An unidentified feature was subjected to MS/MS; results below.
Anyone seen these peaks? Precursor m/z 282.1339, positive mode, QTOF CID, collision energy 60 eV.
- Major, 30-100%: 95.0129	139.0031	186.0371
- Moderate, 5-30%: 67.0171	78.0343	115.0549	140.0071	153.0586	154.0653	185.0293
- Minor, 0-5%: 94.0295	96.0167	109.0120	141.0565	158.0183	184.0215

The [M+H]+ assignment implies a neutral mass of 282.1339 - 1.0073 = 281.1266 Da.
Tolerance 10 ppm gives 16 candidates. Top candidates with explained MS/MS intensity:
C14H19NO5 +1.1 ppm, 67%
C15H15N5O -3.7 ppm, 46%
C15H20FNOS +5.9 ppm, 43%
C12H16FN5O2 -7.8 ppm, 41%
Alternative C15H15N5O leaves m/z 139.0031 unexplained; C14H19NO5 annotates it as C6H3O4+.
Fragments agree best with C14H19NO5, which has 6 rings plus double bonds and a +1.1 ppm error.
Key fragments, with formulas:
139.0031 C6H3O4+, loss of C8H17NO
95.0129 C5H3O2+, loss of C9H17NO3
94.0295 C5H4NO+, loss of C9H16O4
78.0343 C5H4N+, loss of C9H16O5
67.0171 C4H3O+, loss of C10H17NO4
Which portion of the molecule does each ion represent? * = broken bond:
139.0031 *C(=O)c1ccc(C(=O)O)o1
67.0171 *c1ccc(*)o1
Correct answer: CC(C)CC1COCCN1C(=O)c1ccc(C(=O)O)o1 with formula C14H19NO5
